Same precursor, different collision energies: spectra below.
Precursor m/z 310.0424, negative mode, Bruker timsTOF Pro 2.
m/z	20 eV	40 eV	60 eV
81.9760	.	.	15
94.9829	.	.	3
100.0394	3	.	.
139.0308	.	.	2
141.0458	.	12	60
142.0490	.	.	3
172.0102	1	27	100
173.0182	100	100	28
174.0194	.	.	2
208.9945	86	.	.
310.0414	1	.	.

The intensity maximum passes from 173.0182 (C9H5N2S-) at low energy to 172.0102 (C9H4N2S-) at high energy.
{"adduct": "[M-H]-", "fragments": "208.9945 C9H6ClN2S-; 173.0182 C9H5N2S-; 172.0102 C9H4N2S-", "formula": "C13H14ClN3O2S", "smiles": "C(C)(CO)NC(=O)Nc1cccnc1-c1ccc(Cl)s1", "name": "1-[2-(5-chlorothiophen-2-yl)pyridin-3-yl]-3-[(2S)-1-hydroxypropan-2-yl]urea"}
